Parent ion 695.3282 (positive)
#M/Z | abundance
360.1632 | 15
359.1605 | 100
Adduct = [2M+Na]+
Formula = C18H20N6O
Instrument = Bruker timsTOF Pro 2
Collision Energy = stepped 20/40/60 eV
Ccs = 258.8
